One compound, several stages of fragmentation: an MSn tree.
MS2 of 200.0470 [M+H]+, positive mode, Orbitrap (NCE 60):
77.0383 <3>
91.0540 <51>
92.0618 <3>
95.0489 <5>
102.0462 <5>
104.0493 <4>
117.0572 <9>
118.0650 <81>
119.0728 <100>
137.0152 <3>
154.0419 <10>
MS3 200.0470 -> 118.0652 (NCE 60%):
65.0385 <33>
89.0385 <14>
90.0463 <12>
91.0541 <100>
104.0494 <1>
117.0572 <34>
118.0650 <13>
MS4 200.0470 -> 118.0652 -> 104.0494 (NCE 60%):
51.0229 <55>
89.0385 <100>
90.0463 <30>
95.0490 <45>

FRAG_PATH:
C9H11ClNO2+ -(CH3ClO2)-> C8H8N+ -(CH2)-> C7H6N+
formula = C9H10ClNO2
smiles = NC(Cc1ccccc1Cl)C(=O)O
